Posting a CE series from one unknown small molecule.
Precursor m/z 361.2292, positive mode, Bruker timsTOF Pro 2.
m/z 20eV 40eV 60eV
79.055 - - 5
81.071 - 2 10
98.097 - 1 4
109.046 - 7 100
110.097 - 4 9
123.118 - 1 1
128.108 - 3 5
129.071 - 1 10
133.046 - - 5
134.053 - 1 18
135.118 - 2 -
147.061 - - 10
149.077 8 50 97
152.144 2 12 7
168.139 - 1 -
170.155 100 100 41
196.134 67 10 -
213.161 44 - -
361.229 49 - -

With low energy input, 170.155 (C10H20NO+) is the prominent product ion; with high energy input, 109.046 (C7H6F+) is.
So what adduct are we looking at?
[M+H]+
Annotated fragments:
213.161 C11H21N2O2+, 196.134 C11H18NO2+, 170.155 C10H20NO+, 152.144 C10H18N+, 149.077 C10H10F+, 134.053 C9H7F+, 109.046 C7H6F+, 81.071 C6H9+
Predicted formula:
C21H29FN2O2
Give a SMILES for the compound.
c1ccc2c(c1F)CCCC2NC(=O)N1CCC(C2CCCCO2)CC1
